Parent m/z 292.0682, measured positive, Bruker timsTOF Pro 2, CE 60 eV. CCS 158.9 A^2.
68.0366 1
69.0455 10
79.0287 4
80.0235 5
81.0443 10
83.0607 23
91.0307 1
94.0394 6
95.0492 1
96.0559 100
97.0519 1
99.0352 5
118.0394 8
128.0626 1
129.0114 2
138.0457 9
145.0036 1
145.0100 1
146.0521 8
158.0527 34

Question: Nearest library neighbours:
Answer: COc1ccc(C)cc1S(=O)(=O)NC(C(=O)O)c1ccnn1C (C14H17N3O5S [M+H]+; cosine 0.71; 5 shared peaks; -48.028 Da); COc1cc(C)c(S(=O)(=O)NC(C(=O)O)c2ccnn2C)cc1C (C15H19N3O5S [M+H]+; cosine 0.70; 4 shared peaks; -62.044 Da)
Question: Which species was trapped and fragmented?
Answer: [M+H]+
Question: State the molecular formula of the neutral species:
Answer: C9H11F2N5O2S
Question: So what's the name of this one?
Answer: N-[1-(2,2-difluoroethyl)-1H-pyrazol-3-yl]-1-methyl-1H-pyrazole-4-sulfonamide
Question: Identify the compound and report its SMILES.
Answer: Cn1cc(S(=O)(=O)Nc2ccn(CC(F)F)n2)cn1
